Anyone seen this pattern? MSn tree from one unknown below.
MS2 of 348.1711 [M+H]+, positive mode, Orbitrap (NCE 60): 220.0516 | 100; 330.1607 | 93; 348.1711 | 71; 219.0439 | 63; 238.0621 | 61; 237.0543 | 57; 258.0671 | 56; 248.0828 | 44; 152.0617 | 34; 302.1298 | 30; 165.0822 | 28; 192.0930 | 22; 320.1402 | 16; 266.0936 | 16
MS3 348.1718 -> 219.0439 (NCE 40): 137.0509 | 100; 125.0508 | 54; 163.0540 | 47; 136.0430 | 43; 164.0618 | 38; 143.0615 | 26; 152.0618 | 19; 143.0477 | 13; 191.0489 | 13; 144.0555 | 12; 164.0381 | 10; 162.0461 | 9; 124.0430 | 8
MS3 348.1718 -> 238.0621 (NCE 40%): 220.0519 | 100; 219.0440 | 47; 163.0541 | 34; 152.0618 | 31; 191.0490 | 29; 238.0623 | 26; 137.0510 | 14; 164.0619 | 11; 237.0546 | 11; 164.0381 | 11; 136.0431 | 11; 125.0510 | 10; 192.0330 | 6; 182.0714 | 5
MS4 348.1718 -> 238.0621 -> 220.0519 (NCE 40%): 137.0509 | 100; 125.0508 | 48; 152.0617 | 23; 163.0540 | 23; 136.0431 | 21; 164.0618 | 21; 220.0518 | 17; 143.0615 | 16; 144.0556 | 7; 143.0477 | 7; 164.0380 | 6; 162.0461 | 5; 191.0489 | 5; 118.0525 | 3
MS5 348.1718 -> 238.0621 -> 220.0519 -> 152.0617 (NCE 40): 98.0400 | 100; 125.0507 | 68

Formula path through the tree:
C18H23FN3O3+ -(C8H14)-> C10H9FN3O3+ -(H2O)-> C10H7FN3O2+
Identify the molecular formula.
C18H22FN3O3
What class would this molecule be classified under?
Quinolines and derivatives / Quinoline carboxylic acids
Which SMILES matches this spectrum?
CCn1cc(C(=O)O)c(=O)c2c(N)c(F)c(NC3CCCCC3)cc21
